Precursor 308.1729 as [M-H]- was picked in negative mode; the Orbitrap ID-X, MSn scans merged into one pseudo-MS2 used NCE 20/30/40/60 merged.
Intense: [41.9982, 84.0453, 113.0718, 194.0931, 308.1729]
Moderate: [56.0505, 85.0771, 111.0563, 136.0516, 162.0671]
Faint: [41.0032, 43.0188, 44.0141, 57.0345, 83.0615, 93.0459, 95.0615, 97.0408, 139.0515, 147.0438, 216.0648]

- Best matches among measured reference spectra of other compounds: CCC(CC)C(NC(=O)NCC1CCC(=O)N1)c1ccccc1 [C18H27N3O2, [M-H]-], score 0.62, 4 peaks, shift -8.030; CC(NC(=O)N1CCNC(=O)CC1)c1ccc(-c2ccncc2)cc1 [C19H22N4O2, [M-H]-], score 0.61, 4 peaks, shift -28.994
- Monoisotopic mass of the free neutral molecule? 309.1801
- Which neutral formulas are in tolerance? C14H23N5O3 (+0.3 ppm), C12H25F2N5S (+1.0 ppm), C9H24ClN9O (+3.0 ppm), C11H24FN5O4 (-3.4 ppm), C13H27NO7 (+4.6 ppm); 6 CHNOPSFCl formulas within 5 ppm
- Empirical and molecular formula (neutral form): C14H23N5O3
- Give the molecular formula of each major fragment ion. 113.0718 C5H9N2O-; 84.0453 C4H6NO-; 41.9982 CNO-
- Diagnostic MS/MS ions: 41.9982 = cyanate
- Substructures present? lactam, methoxy, urea, piperazine, pyrazole
- Enter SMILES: COCCn1nc(C)c(NC(=O)N2CCNC(=O)C2C)c1C
- Compound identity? N-[1-(2-methoxyethyl)-3,5-dimethyl-1H-pyrazol-4-yl]-2-methyl-3-oxopiperazine-1-carboxamide
